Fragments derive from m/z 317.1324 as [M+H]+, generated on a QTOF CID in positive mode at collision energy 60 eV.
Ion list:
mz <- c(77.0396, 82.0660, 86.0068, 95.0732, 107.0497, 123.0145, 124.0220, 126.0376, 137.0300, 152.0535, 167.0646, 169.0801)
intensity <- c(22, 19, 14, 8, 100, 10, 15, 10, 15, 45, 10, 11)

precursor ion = C17H21N2O2S+
fragments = 169.0801 C8H13N2S+; 152.0535 C8H10NS+; 137.0300 C7H7NS+; 124.0220 C6H6NS+; 107.0497 C7H7O+; 86.0068 C3H4NS+; 82.0660 C5H8N+; 77.0396 C6H5+
diagnostic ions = 107.0497 = hydroxybenzyl, 77.0396 = phenyl
formula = C17H20N2O2S
rdbe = 9
smiles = O=C(CCc1ccc(O)cc1)N1CCC(c2nccs2)CC1
name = 3-(4-hydroxyphenyl)-1-[4-(1,3-thiazol-2-yl)piperidin-1-yl]propan-1-one
